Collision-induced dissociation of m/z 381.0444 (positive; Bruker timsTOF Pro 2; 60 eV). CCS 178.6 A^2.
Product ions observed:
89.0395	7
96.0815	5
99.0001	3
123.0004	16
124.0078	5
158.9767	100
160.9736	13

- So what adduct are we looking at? [M+H]+
- Suggest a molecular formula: C14H18Cl2N2O4S
- Top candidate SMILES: O=C(O)CN1CCC(NS(=O)(=O)Cc2c(Cl)cccc2Cl)CC1
